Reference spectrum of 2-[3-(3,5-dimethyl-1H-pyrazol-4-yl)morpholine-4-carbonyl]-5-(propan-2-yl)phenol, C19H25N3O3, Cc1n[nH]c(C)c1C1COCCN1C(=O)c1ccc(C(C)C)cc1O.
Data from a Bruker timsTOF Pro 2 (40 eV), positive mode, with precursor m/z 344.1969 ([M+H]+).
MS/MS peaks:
(163.076 : 100) C10H11O2+|(182.129 : 78) C9H16N3O+|
(139.087 : 27) C7H11N2O+|(206.118 : 18) C12H16NO2+|
(97.076 : 14) C5H9N2+|(86.060 : 8) C4H8NO+|
(148.052 : 6) C7H6N3O+|(123.092 : 5) C7H11N2+
